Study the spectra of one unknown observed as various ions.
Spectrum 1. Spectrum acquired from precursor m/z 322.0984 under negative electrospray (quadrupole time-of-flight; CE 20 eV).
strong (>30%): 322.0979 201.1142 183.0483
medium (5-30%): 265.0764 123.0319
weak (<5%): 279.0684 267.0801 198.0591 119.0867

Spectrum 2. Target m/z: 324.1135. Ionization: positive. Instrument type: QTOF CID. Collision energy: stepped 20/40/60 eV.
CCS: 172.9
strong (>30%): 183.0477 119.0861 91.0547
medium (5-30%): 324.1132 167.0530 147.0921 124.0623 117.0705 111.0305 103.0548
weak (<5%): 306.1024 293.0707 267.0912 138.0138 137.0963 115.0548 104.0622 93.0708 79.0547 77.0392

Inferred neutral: 323.1057 from 322.0984 as [M-H]-; 323.1062 from 324.1135 as [M+H]+
Formula	C13H17N5O3S
Fragments	from the [M+H]+ precursor, 183.0477 C9H11O2S+, 167.0530 C9H11OS+, 124.0623 C4H6N5+, 119.0861 C9H11+, 91.0547 C7H7+
Smiles	CCCc1ccc(S(=O)(=O)Nc2[nH]nnc2C(=O)NC)cc1
